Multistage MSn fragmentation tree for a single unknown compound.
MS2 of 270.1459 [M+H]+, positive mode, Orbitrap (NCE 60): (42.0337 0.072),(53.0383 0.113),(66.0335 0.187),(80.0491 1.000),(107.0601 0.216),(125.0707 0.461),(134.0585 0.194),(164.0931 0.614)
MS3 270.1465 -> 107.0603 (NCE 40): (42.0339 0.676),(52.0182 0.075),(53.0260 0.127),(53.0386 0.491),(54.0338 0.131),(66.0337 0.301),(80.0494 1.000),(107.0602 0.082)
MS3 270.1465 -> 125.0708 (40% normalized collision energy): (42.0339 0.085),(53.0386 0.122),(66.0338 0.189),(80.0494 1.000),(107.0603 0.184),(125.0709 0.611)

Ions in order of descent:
C13H16N7+ -(C7H9N5)-> C6H7N2+
Molecular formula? C13H15N7. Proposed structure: Cc1cnc(Cn2cnc3c(N(C)C)ncnc32)cn1. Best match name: N,N-dimethyl-9-[(5-methylpyrazin-2-yl)methyl]-9H-purin-6-amine.
